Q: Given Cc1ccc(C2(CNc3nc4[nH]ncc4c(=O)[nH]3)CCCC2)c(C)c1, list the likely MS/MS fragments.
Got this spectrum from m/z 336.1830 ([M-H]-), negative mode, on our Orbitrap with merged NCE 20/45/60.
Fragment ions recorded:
s [above 30% of base peak]:
336.1830
m [5-30%]:
162.0416
w [below 5%]:
163.0493 / 164.0572
